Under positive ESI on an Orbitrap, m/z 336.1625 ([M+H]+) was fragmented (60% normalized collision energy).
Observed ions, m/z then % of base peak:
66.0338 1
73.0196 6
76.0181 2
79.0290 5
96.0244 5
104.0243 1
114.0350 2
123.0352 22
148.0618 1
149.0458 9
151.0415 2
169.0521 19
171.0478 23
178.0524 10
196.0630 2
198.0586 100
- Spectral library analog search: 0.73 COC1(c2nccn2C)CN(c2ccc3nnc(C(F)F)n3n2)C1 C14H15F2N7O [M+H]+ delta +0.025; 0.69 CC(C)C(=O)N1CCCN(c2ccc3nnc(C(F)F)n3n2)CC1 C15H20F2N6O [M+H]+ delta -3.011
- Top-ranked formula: C16H19F2N5O
- Exercise: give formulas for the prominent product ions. 198.0586 C7H6F2N5+, 178.0524 C7H5FN5+, 171.0478 C6H5F2N4+
- How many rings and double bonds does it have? 9
- Give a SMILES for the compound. FC(F)c1nnc2ccc(N3CC4(CCOCC4)C3C3CC3)nn12
